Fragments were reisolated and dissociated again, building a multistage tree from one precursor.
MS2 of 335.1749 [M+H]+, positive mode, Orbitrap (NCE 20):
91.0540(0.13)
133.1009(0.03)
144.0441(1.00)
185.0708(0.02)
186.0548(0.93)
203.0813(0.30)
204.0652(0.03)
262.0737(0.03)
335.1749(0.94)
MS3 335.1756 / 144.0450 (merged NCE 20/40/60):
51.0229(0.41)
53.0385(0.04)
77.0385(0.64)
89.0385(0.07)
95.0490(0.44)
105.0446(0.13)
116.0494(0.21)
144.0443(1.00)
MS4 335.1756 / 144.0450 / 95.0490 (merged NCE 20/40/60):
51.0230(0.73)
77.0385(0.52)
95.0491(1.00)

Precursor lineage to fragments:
C21H23N2O2+, minus C12H17NO gives C9H6NO+
FORMULA	C21H22N2O2
SMILES	Cc1onc(-c2ccccc2)c1C(=O)NC(C)CCc1ccccc1
NAME	5-methyl-3-phenyl-N-(4-phenylbutan-2-yl)-1,2-oxazole-4-carboxamide
